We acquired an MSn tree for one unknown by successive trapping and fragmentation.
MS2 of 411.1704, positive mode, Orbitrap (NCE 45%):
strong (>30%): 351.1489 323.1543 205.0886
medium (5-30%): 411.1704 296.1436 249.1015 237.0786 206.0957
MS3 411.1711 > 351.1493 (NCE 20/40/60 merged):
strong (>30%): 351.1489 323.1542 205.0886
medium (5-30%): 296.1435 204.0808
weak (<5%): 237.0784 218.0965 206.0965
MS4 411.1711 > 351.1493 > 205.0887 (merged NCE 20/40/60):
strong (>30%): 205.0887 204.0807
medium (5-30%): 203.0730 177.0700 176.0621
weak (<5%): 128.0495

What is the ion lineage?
C26H23N2O3+ -(C2H4O2)-> C24H19N2O+ -(C9H8NO)-> C15H11N+
{"adduct": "[M+H]+", "formula": "C26H22N2O3", "class": "Organic acids and derivatives > Carboxylic acids and derivatives > Amino acids, peptides, and analogues", "smiles": "COC(=O)C(Cc1ccccc1)NC(=O)c1cc(-c2ccccc2)nc2ccccc12"}
